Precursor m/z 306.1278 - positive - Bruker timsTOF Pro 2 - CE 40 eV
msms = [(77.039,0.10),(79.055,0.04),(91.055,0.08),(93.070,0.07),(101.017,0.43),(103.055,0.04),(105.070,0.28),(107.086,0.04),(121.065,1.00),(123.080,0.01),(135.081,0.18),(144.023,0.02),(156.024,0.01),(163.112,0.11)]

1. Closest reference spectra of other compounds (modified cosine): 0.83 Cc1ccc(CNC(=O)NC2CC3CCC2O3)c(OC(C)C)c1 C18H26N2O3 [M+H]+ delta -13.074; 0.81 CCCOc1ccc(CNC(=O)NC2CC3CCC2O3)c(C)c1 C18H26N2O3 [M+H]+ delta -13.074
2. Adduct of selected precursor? [M+H]+
3. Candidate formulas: C8H19N9S2 (+0.1 ppm), C15H19N3O2S (+2.4 ppm), C8H22ClFN5O2P (+7.1 ppm), C8H16FN9OS (+7.4 ppm); 39 CHNOPSFCl formulas within 10 ppm
4. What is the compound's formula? C15H19N3O2S
5. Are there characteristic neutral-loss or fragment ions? 91.055 = benzyl/tropylium, 77.039 = phenyl
6. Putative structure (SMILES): CCCOc1cc(C)ccc1CNC(=O)c1snnc1C
